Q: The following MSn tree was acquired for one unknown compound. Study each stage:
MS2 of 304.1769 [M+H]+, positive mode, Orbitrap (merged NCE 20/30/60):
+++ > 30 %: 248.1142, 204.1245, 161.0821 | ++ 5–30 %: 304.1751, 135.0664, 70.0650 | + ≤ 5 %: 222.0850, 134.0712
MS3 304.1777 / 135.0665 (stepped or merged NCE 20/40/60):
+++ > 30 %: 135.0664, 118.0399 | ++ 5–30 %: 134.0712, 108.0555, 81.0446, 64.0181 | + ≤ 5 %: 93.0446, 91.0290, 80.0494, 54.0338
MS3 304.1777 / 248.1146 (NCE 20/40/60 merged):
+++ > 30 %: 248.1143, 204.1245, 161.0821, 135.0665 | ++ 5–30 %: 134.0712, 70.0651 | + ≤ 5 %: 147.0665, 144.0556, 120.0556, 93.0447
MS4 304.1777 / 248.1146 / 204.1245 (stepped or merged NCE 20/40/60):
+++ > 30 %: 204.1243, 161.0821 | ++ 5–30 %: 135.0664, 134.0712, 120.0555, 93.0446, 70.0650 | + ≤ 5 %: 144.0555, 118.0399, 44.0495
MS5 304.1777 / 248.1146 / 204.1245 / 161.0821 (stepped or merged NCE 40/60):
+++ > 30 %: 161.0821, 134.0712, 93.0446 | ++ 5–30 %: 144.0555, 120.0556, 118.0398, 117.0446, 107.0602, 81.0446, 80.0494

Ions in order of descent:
C15H22N5O2+, minus C9H15NO2 gives C6H7N4+
C15H22N5O2+, minus C4H8 gives C11H14N5O2+, minus CO2 gives C10H14N5+, minus C2H5N gives C8H9N4+
Formula	C15H21N5O2
Smiles	CC(C)(C)OC(=O)N1CCN(c2ncnc3cc[nH]c23)CC1
